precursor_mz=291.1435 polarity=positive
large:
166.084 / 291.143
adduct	[M+H]+
neutral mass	290.1354
formula	C12H17F3N4O
smiles	CN1CC(NC(=O)c2cn(C)cn2)CCC1C(F)(F)F
instrument	Bruker timsTOF Pro 2
collision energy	20 eV
ccs	159.4
